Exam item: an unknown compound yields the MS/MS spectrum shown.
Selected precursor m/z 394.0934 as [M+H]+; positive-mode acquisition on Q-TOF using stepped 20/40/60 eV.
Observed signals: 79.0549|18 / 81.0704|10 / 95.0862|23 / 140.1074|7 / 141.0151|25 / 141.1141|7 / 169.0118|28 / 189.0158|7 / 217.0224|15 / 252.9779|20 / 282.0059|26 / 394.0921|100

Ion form [M+H]+; neutral M computed as 394.0934 - 1.0073 = 393.0861.
Elemental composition C16H18F3NO5S (+0.9 ppm, RDBE 7), picked from 168 formulas within 10 ppm.
The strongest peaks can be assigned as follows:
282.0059 C9H7F3NO4S+, loss of C7H12O
252.9779 C8H4F3O4S+, loss of C8H15NO
141.0151 C7H3F2O+, loss of C9H16FNO4S
95.0862 C7H11+, loss of C9H8F3NO5S
81.0704 C6H9+, loss of C10H10F3NO5S
Output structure O=C(O)c1ccc(S(=O)(=O)N2CCC3(CCOCC3)C2)cc1C(F)(F)F, formula C16H18F3NO5S.
